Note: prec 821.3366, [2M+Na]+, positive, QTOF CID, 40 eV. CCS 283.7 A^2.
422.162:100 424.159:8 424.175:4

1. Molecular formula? C20H25N5O2S
2. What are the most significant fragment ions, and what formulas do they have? 422.162 C20H25N5NaO2S+
